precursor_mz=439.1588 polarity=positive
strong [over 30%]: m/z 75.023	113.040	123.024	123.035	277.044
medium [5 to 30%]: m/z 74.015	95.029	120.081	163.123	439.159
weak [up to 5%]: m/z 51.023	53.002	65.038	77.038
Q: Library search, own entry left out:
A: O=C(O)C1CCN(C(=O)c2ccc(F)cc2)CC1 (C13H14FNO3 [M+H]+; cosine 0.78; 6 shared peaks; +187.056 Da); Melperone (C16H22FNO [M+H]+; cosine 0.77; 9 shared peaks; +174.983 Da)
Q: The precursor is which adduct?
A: [M+H]+
Q: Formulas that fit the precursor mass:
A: C13H29F2N4O6PS (+0.4 ppm), C15H24F6N4O2S (-2.0 ppm), C23H23FN4O2S (-2.4 ppm), C14H30F3N4O2PS2 (+3.5 ppm), C20H33Cl2O4P (+5.0 ppm); 124 CHNOPSFCl formulas within 5 ppm
Q: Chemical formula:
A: C23H23FN4O2S
Q: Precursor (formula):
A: C23H24FN4O2S+
Q: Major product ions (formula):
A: 277.044 C13H10FN2O2S+; 163.123 C10H15N2+; 123.024 C7H4FO+; 120.081 C8H10N+; 95.029 C6H4F+; 75.023 C6H3+
Q: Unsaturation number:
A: 14
Q: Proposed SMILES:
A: O=C(Nc1nc(CCC(=O)N2CCN(c3ccccc3)CC2)cs1)c1ccc(F)cc1
Q: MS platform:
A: Orbitrap ID-X, MSn scans merged into one pseudo-MS2
Q: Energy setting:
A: NCE 20/30/40/60 merged
